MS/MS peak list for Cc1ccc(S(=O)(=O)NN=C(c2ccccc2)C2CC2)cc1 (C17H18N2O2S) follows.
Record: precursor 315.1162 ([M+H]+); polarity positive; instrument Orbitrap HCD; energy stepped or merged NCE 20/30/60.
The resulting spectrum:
315.1161	999	C17H19N2O2S+
159.0916	560	C10H11N2+
144.0807	148	C10H10N+
131.0603	134	C8H7N2+
145.0759	129	C9H9N2+
91.0540	109	C7H7+
119.0602	96	C7H7N2+
130.0651	90	C9H8N+
131.0854	86
160.0995	79	C10H12N2+
117.0697	57
157.0318	51	C7H9O2S+
115.0541	46	C9H7+
95.0489	38
132.0807	35	C9H10N+
139.0212	32	C7H7OS+
104.0492	30	C7H6N+
92.0492	29
117.0572	22	C8H7N+
83.0602	22	C4H7N2+
